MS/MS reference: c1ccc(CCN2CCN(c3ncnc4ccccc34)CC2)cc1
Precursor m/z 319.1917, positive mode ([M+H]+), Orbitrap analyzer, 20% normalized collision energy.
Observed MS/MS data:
|mass/charge|height [%]|ion|
|:-:|:-:|:-:|
|172.0867|30|C10H10N3+|
|319.1913|100|C20H23N4+|
